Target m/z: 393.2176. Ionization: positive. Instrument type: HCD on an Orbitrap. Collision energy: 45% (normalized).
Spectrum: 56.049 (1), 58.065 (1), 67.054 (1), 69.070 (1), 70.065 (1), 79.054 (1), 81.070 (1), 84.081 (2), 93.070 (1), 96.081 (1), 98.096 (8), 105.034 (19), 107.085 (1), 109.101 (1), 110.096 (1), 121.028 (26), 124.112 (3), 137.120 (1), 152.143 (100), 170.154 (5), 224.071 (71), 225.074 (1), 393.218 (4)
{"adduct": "[M+H]+", "formula": "C24H28N2O3", "smiles": "O=C(Nc1ccc(C(=O)OCC2CCCN3CCCCC23)cc1)c1ccccc1"}
